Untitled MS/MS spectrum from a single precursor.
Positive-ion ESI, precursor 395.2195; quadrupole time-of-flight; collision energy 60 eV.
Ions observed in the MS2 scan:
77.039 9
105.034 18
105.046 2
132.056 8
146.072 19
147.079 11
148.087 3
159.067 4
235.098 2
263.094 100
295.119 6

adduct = [M+H]+
formula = C21H26N6O2
smiles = COc1ccc(CN2CCN(C)CC2)cc1NC(=O)c1ccnc2c1ncn2C
